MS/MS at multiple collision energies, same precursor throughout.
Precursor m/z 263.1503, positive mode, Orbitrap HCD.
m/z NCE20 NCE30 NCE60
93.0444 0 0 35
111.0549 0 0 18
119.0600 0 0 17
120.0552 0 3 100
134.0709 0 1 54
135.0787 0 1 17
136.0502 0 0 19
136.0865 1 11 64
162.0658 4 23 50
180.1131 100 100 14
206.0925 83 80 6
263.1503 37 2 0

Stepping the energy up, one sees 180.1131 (C9H14N3O+) lose its lead to 120.0552 (C6H6N3+).
Precursor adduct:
[M+H]+
Major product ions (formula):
206.0925 C10H12N3O2+, 180.1131 C9H14N3O+, 162.0658 C8H8N3O+, 136.0865 C7H10N3+, 136.0502 C6H6N3O+, 135.0787 C7H9N3+, 134.0709 C7H8N3+, 120.0552 C6H6N3+
Give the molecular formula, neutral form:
C13H18N4O2
Tentative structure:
O=C(Nc1cccnc1N1CCOCC1)NC1CC1
